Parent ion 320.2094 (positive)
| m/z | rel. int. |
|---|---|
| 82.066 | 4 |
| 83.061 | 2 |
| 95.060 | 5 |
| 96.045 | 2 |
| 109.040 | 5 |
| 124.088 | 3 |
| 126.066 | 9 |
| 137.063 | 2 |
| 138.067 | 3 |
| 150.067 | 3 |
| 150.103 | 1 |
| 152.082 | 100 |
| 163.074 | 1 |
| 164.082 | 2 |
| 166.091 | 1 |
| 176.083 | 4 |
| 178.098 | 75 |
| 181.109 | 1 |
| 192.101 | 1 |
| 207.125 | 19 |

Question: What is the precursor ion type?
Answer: [M+H]+
Question: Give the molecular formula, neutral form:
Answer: C16H25N5O2
Question: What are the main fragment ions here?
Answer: 207.125 C10H15N4O+; 178.098 C9H12N3O+; 152.082 C7H10N3O+
Question: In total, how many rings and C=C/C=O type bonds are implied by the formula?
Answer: 7
Question: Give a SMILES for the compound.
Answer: COc1ccnc(N2CCN(CC(=O)NCC3CCC3)CC2)n1
Question: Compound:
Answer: N-(cyclobutylmethyl)-2-[4-(4-methoxypyrimidin-2-yl)piperazin-1-yl]acetamide
Question: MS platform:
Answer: Bruker timsTOF Pro 2
Question: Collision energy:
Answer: 40 eV
